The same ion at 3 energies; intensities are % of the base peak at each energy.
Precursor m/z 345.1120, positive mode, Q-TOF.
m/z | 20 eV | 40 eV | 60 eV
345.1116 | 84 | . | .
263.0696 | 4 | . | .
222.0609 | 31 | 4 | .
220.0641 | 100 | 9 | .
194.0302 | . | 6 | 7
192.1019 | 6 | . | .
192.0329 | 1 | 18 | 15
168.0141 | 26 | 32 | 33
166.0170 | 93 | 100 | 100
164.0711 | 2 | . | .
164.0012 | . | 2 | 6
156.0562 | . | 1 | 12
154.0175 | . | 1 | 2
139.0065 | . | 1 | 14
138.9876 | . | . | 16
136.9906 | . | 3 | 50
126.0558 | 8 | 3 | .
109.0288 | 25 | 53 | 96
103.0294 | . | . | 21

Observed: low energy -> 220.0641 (C11H11ClN3+) base peak; high energy -> 166.0170 (C7H5ClN3+) base peak.
Adduct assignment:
[M+H]+
MS2 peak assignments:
220.0641 C11H11ClN3+, 192.0329 C9H7ClN3+, 166.0170 C7H5ClN3+, 156.0562 C9H6N3+, 139.0065 C6H4ClN2+, 136.9906 C6H2ClN2+, 109.0288 C6H5O2+, 103.0294 C6H3N2+
Molecular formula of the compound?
C17H17ClN4O2
Assigned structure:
C1CN(c2ncc(C#N)cc2Cl)CCC1NC(=O)c1ccc(C)o1
